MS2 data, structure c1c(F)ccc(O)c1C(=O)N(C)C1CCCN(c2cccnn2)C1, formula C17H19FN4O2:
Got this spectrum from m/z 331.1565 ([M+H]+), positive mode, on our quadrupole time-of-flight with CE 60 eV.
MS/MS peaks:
strong (>30%): 108.056 120.056 134.072 162.103
medium (5-30%): 80.050 81.045 83.030 96.056 107.061 111.024 133.065 139.020
CCS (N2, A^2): 174.9
